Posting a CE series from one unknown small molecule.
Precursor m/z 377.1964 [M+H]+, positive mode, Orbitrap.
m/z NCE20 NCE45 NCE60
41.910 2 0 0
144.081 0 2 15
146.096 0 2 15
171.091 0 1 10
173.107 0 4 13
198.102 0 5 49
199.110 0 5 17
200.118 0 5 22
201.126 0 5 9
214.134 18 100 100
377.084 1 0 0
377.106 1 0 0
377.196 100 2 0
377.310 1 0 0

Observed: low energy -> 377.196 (C22H25N4O2+) base peak; high energy -> 214.134 (C13H16N3+) base peak.
Annotated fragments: 214.134 C13H16N3+; 200.118 C12H14N3+; 199.110 C12H13N3+; 198.102 C12H12N3+; 173.107 C11H13N2+
Composition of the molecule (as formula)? C22H24N4O2
Canonical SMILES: CC(=O)c1cccc(NC(=O)Cn2cc(-c3ccc(C)cc3)c(N(C)C)n2)c1
